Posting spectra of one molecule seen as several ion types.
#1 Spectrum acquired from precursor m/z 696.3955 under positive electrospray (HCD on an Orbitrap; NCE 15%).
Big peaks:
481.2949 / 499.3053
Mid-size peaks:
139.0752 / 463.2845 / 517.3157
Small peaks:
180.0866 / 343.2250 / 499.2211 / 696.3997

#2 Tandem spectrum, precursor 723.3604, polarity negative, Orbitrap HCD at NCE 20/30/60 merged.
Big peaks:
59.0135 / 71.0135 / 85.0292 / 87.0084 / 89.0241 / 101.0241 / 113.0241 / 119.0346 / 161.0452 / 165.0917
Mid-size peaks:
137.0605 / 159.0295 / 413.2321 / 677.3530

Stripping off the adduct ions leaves 678.3617 from 696.3955 as [M+NH4]+; 678.3622 from 723.3604 as [M+HCOO]-.
1. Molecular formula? C36H54O12
2. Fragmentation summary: from the [M+NH4]+ precursor, 517.3157 C30H45O7+, 499.3053 C30H43O6+, 481.2949 C30H41O5+, 463.2845 C30H39O4+, 139.0752 C8H11O2+
3. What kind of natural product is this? Terpenoids; Triterpenoids
4. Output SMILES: CC(C)(O)C=CC(=O)C(C)(O)C1C(O)CC2(C)C3CC=C4C(CC(OC5OC(CO)C(O)C(O)C5O)C(=O)C4(C)C)C3(C)C(=O)CC12C
5. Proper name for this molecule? arvenin III
